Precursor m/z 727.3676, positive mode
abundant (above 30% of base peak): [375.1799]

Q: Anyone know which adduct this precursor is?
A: [2M+Na]+
Q: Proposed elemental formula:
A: C20H24N4O2
Q: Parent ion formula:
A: C40H48N8NaO4+
Q: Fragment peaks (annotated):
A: 375.1799 C20H24N4NaO2+
Q: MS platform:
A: Bruker timsTOF Pro 2
Q: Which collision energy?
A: stepped 20/40/60 eV
Q: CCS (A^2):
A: 262.5
